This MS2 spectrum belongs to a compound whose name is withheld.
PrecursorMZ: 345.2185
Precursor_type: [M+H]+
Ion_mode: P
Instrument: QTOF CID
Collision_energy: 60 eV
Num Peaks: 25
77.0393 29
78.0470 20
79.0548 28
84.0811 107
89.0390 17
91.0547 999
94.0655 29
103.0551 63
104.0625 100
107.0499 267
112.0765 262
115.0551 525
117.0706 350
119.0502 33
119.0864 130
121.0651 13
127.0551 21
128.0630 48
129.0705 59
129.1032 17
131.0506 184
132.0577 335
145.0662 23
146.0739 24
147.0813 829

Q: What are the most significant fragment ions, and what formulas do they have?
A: 147.0813 C10H11O+; 132.0577 C9H8O+; 131.0506 C9H7O+; 117.0706 C9H9+; 115.0551 C9H7+; 112.0765 C6H10NO+; 107.0499 C7H7O+; 91.0547 C7H7+
Q: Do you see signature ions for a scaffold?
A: 91.0547 = benzyl/tropylium; 84.0811 = tetrahydropyridinium (piperidine type)
Q: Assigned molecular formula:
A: C20H28N2O3
Q: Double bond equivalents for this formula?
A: 8
Q: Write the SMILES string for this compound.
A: c12cccc(OC)c1CCC2NC(=O)C1CCN(C(=O)C(C)C)CC1
